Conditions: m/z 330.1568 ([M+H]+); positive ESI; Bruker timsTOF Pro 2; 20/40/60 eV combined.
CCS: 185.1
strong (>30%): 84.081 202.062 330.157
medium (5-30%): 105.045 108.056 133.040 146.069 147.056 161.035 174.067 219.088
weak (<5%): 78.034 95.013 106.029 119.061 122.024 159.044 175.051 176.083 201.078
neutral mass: 329.1488
fragments: 219.088 C10H11N4O2+; 202.062 C10H8N3O2+; 174.067 C9H8N3O+; 161.035 C8H5N2O2+; 147.056 C8H7N2O+; 133.040 C7H5N2O+; 105.045 C6H5N2+; 84.081 C5H10N+
formula: C16H19N5O3
groups: amide; lactam; pyridine; pyrazole
smiles: Cn1cc(-n2cc(C(=O)NC3CCCCNC3=O)ccc2=O)cn1
